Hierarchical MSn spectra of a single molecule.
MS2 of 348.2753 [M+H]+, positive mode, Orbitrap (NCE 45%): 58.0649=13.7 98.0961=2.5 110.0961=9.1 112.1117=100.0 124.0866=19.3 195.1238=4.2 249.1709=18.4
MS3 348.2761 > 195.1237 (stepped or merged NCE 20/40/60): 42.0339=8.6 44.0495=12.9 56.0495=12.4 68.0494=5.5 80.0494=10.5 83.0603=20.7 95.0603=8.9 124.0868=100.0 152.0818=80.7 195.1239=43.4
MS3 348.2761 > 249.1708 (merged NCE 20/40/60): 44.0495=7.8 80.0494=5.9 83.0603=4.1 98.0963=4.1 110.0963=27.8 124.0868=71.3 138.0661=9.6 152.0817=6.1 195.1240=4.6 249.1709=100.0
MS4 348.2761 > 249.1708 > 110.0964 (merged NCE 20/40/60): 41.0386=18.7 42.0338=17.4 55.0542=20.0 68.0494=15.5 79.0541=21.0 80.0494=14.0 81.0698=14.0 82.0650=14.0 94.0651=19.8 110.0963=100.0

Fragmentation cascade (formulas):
C19H34N5O+ -(C10H19N)-> C9H15N4O+
C19H34N5O+ -(C6H13N)-> C13H21N4O+ -(C6H9N3O)-> C7H12N+
FORMULA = C19H33N5O
SMILES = C(C(=O)Nc1cc(C)nn1C)N1CCCC(CN2CCCCCC2)C1
